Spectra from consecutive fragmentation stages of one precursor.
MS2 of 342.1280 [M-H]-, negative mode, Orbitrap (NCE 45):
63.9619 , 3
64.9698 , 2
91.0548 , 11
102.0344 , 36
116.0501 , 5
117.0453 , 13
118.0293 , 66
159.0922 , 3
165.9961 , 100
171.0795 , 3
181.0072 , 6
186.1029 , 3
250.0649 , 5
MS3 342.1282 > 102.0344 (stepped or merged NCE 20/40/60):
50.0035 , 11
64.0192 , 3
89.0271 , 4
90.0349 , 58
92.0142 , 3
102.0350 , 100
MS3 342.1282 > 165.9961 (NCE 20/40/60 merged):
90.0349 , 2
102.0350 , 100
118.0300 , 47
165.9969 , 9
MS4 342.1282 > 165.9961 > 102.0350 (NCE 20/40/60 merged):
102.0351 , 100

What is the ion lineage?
C18H20N3O2S- -(C11H16N2O2S)-> C7H4N-
C18H20N3O2S- -(C11H16N2)-> C7H4NO2S- -(O2S)-> C7H4N-
1. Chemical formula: C18H21N3O2S
2. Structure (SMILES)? CN(C)CC(Cc1ccccc1)NS(=O)(=O)c1ccc(C#N)cc1
